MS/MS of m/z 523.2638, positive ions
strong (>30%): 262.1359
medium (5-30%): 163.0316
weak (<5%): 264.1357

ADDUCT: [2M+H]+
FORMULA: C14H16FN3O
PRECURSOR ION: C28H33F2N6O2+
INSTRUMENT: Bruker timsTOF Pro 2
COLLISION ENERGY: 40 eV
CCS: 221.1
